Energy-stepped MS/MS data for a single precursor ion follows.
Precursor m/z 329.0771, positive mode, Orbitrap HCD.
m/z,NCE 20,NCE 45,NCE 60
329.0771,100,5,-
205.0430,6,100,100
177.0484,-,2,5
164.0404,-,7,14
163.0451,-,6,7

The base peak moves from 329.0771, C17H17N2OS2+, at the lowest energy to 205.0430, C10H9N2OS+, at the highest.
Question: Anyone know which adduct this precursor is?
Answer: [M+H]+
Question: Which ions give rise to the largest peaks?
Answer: 205.0430 C10H9N2OS+; 164.0404 C8H8N2S+
Question: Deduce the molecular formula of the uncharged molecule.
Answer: C17H16N2OS2
Question: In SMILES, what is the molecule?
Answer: Cc1ccc(SCC(=O)Nc2ccc3nc(C)sc3c2)cc1
